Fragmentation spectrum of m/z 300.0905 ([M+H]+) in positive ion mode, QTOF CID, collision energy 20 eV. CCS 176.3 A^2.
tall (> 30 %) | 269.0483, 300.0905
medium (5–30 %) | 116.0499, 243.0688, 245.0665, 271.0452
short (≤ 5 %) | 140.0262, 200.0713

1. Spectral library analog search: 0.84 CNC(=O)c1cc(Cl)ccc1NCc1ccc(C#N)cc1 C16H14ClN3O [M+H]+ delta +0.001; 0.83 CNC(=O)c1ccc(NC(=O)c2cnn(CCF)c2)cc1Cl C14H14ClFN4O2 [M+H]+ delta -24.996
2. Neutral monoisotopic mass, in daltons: 299.0825
3. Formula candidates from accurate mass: C16H14ClN3O (+2.3 ppm), C15H14N3O2P (+2.9 ppm), C11H11F6N3 (-8.3 ppm); 39 CHNOPSFCl formulas within 10 ppm
4. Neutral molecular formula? C16H14ClN3O
5. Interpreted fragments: 269.0483 C15H10ClN2O+, 243.0688 C14H12ClN2+, 116.0499 C8H6N+
6. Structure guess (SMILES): c1(Cl)cc(NCc2ccc(C#N)cc2)ccc1C(=O)NC
